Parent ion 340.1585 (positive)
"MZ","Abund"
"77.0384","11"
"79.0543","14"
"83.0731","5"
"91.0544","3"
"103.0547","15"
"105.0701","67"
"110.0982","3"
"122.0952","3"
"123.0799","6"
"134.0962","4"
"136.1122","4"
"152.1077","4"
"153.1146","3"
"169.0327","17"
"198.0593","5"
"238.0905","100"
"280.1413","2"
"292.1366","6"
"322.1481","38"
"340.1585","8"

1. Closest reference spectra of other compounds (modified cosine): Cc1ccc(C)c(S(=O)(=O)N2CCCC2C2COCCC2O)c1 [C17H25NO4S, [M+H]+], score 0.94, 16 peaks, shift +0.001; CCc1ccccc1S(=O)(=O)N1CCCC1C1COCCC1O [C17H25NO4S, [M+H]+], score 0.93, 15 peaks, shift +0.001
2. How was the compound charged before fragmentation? [M+H]+
3. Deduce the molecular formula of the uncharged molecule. C17H25NO4S
4. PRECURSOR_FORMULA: C17H26NO4S+
5. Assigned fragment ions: 322.1481 C17H24NO3S+, 238.0905 C12H16NO2S+, 105.0701 C8H9+
6. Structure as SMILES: CCc1cccc(S(=O)(=O)N2CCCC2C2COCCC2O)c1
7. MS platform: Bruker timsTOF Pro 2
8. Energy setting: 20/40/60 eV combined
9. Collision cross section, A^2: 175.1
